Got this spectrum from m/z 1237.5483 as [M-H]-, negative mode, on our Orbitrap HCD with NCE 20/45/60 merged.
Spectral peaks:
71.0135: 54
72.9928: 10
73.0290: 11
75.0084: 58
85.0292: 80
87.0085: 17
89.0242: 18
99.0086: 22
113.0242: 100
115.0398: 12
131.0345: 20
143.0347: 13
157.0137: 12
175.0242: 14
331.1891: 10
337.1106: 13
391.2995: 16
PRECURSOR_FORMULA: C57H89O29-. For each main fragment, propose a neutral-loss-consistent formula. 113.0242 C5H5O3-, 85.0292 C4H5O2-, 75.0084 C2H3O3-. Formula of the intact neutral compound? C57H90O29. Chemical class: Lipids and lipid-like molecules > Prenol lipids > Terpene glycosides. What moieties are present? carboxylic acid; ester; alcohol; glycoside. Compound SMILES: OC1C(O)C(OC2C(O)CC3(C)C(C(O)CC4(C)C3CC=C3C5CC(C)(C)CCC5(C(=O)OC5OC(CO)C(O)C5OC5OC(C)C(OC6OCC(O)C(OC7OCC(O)(CO)C7O)C6O)C(O)C5O)C(O)CC34C)C2(C)CO)OC(C(=O)O)C1O.
